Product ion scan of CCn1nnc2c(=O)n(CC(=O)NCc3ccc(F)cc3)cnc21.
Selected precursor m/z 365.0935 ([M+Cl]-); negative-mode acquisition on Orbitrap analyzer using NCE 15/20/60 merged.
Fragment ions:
- Strong, 30-100%: 329.1168 [C15H14FN6O2-]
- Medium, 5-30%: 120.0199,164.0573 [C6H6N5O-],365.0927
